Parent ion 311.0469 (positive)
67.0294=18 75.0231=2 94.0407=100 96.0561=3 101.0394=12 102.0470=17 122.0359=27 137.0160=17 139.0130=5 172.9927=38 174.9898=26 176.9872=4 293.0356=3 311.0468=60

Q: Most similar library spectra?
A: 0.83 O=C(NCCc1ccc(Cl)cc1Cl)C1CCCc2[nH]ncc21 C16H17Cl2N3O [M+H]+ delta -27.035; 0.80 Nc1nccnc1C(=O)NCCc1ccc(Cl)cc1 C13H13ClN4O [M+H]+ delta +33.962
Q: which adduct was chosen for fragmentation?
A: [M+H]+
Q: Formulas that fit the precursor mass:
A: C10H13Cl2FN4O2 (-1.1 ppm), C13H12Cl2N4O (+2.6 ppm), C14H12FO5P (-3.3 ppm), C7H14Cl2F2N4O3 (-4.8 ppm); 84 CHNOPSFCl formulas within 10 ppm
Q: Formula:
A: C13H12Cl2N4O
Q: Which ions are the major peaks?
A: 172.9927 C8H7Cl2+, 137.0160 C8H6Cl+, 102.0470 C8H6+, 101.0394 C8H5+, 94.0407 C4H4N3+
Q: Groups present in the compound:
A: amide, benzene ring, aryl chloride
Q: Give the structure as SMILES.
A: c1ccc(Cl)c(CCNC(=O)c2nccnc2N)c1Cl
Q: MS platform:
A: Bruker timsTOF Pro 2
Q: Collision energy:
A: stepped 20/40/60 eV
Q: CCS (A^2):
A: 170.0
